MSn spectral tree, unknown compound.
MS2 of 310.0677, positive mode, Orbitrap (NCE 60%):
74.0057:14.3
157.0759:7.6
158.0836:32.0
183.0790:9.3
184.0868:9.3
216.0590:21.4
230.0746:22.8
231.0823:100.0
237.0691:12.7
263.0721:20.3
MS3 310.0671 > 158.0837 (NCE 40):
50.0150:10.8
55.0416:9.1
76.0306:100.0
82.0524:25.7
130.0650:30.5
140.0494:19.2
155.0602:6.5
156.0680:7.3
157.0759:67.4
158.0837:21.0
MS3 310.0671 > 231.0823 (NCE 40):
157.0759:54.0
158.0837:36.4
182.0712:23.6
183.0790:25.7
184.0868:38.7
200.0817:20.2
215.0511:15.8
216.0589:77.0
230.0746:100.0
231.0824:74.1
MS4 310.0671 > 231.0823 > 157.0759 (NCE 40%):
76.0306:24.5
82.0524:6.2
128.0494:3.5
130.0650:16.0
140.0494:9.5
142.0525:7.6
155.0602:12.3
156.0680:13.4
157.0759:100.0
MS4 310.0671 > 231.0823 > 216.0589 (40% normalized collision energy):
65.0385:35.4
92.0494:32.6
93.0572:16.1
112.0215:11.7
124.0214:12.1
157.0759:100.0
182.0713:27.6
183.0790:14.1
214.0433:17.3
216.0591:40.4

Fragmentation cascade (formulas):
C13H16N3O2S2+ -(CH3O2S)-> C12H13N3S+ -(CH3)-> C11H10N3S+
ADDUCT	[M+H]+
FORMULA	C13H15N3O2S2
SMILES	CSc1ncc(C)c(Nc2ccc(S(C)(=O)=O)cc2)n1
